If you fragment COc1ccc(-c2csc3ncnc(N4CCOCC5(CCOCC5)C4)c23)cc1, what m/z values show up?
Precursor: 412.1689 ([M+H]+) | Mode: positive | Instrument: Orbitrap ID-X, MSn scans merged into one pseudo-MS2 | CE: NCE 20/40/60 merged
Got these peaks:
mass      INTENSITY label
213.0356  31
240.0590  54        C13H10N3S+
256.0539  41        C13H10N3OS+
257.0743  54        C14H13N2OS+
268.0540  23        C14H10N3OS+
269.0618  56
284.0854  100       C15H14N3OS+
412.1689  70        C22H26N3O3S+
